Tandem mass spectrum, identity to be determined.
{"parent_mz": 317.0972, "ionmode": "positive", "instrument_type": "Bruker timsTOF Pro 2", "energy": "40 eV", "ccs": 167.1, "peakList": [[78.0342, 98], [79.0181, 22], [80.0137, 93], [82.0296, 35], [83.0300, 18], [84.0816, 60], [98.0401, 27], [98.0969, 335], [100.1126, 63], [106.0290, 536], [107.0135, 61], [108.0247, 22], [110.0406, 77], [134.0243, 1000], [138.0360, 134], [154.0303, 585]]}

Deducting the [M+H]+ adduct from the precursor gives 317.0972 - 1.0073 = 316.0899 Da.
formula_candidates=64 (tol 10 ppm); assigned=C13H17FN2O4S; error=+2.0 ppm; rdbe=6
The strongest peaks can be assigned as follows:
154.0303 C7H5FNO2+, loss of C6H13NO2S
138.0360 C7H5FNO+, loss of C6H13NO3S
110.0406 C6H5FN+, loss of C7H13NO4S
106.0290 C6H4NO+, loss of C7H14FNO3S
98.0969 C6H12N+, loss of C7H6FNO4S
Annotation: CC1CCN(S(=O)(=O)Nc2ccc(F)c(C(=O)O)c2)CC1, C13H17FN2O4S
